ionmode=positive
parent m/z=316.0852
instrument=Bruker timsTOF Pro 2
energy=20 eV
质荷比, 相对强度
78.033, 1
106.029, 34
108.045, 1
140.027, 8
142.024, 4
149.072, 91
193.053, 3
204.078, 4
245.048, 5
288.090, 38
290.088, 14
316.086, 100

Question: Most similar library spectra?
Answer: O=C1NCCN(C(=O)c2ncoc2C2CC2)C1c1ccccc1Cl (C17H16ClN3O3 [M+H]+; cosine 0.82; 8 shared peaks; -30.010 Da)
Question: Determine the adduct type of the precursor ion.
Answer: [M+H]+
Question: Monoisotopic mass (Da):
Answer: 315.0775
Question: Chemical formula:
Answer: C16H14ClN3O2
Question: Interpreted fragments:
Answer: 288.090 C15H15ClN3O+, 245.048 C13H10ClN2O+, 149.072 C8H9N2O+, 140.027 C7H7ClN+, 106.029 C6H4NO+
Question: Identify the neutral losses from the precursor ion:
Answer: CO (carbon monoxide) to 288.090
Question: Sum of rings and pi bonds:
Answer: 11
Question: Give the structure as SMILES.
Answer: O=C1NCCN(C(=O)c2cccnc2)C1c1ccccc1Cl
